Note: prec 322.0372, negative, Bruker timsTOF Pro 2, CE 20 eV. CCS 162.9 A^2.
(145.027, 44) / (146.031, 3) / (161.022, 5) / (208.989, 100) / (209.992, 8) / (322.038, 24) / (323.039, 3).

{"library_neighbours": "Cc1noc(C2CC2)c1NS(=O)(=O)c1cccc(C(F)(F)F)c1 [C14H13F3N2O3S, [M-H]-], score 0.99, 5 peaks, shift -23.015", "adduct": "[M-H]-", "candidate_formulas": "C12H12F3NO4S (+1.7 ppm), C12H11Cl2N7 (-2.5 ppm), C16H10N3O3P (-4.6 ppm), C9H12F2N5O2PS (+8.5 ppm); 84 CHNOPSFCl formulas within 10 ppm", "formula": "C12H12F3NO4S", "fragments": "208.989 C7H4F3O2S-, 145.027 C7H4F3-", "smiles": "O=C(O)C1CCCN1S(=O)(=O)c1ccccc1C(F)(F)F"}
